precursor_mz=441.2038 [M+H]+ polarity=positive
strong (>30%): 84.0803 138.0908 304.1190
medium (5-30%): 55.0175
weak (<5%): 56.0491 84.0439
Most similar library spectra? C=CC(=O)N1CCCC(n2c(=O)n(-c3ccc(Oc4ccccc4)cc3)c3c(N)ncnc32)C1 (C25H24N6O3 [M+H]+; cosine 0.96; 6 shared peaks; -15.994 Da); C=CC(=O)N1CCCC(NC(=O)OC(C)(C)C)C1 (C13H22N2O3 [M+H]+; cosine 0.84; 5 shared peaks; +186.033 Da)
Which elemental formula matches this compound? C25H24N6O2
What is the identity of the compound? Ibrutinib
Identify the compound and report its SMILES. C=CC(=O)N1CCCC(n2nc(-c3ccc(Oc4ccccc4)cc3)c3c(N)ncnc32)C1
Which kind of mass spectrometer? Orbitrap ID-X
CE: NCE 45%
